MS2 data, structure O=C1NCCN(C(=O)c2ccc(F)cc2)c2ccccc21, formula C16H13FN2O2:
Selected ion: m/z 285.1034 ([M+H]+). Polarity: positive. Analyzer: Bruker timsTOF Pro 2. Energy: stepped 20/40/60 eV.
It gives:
**major [30-100%]** 95.0297 123.0246
**moderate [5-30%]** 75.0232 145.0769
**minor [0-5%]** 74.0158
